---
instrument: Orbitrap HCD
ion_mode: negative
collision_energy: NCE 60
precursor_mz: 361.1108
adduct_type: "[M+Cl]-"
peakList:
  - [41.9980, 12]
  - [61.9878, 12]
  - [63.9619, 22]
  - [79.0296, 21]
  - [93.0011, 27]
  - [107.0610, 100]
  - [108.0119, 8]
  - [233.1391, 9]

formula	C14H22N4O3S
precursor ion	C14H22ClN4O3S-
fragments	107.0610 C6H7N2-, 93.0011 C2H5O2S-, 79.0296 C4H3N2-, 63.9619 O2S-, 41.9980 CNO-
groups	amide, sulfonamide, piperidine, pyrimidine
smiles	CCc1ncncc1C(=O)NC1CCN(S(=O)(=O)CC)CC1
